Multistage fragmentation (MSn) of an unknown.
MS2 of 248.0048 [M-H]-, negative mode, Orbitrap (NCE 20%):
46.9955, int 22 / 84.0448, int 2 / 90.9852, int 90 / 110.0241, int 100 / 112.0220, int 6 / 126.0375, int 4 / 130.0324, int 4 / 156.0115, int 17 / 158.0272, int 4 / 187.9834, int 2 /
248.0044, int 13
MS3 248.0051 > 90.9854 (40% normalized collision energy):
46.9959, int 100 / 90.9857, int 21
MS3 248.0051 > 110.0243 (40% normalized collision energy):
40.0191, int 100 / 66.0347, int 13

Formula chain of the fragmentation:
C8H10NO4S2- -(C6H7NO2S)-> C2H3O2S-
C8H10NO4S2- -(C3H6O2S2)-> C5H4NO2-
{"formula": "C8H11NO4S2", "class": "Carboxylic acids and derivatives / Amino acids, peptides, and analogues", "name": "Erdosteine", "smiles": "O=C(O)CSCC(=O)NC1CCSC1=O"}
